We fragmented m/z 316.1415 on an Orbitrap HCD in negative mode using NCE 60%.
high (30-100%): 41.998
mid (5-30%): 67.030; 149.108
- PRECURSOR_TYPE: [M-H]-
- Candidate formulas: C15H19N5O3 (0.0 ppm), C15H27NO2S2 (+1.4 ppm), C10H20ClN9O (+2.7 ppm); 16 CHNOPSFCl formulas within 5 ppm
- Provide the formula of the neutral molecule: C15H19N5O3
- Precursor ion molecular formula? C15H18N5O3-
